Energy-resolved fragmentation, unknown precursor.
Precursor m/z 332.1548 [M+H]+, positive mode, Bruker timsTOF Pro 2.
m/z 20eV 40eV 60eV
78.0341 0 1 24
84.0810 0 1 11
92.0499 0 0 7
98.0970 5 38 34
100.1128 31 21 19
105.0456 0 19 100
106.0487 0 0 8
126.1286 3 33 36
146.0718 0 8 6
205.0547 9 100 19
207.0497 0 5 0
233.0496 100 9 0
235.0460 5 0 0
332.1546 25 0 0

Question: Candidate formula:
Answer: C16H21N5OS
Question: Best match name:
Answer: 1-(4-methylpiperidin-1-yl)-2-{[5-(pyridin-2-yl)-1H-1,2,4-triazol-3-yl]sulfanyl}propan-1-one
Question: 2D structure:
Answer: CC1CCN(C(=O)C(C)Sc2n[nH]c(-c3ccccn3)n2)CC1
